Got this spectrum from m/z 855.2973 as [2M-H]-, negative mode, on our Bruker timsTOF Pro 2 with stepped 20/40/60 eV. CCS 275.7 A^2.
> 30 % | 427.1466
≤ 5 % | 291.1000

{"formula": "C21H24N4O4S"}
